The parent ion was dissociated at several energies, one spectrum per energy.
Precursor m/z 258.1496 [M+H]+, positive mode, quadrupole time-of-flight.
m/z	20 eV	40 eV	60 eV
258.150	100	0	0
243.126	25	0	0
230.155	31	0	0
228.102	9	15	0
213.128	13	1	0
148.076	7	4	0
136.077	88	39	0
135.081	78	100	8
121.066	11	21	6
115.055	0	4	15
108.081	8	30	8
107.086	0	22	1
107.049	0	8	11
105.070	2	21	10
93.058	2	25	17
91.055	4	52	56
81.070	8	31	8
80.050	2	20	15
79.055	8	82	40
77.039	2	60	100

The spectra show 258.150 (C16H20NO2+) as the strongest signal at low energy, with 77.039 (C6H5+) taking its place at high energy.
- Which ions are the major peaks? 243.126 C15H17NO2+; 230.155 C15H20NO+; 228.102 C14H14NO2+; 136.077 C8H10NO+; 135.081 C9H11O+; 121.066 C8H9O+; 115.055 C9H7+; 108.081 C7H10N+
- Formula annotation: C16H19NO2
- In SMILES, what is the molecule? Cc1cc(C)cc(OCc2noc3c2CCCC3)c1
- Compound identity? 3-[(3,5-dimethylphenoxy)methyl]-4,5,6,7-tetrahydro-1,2-benzoxazole
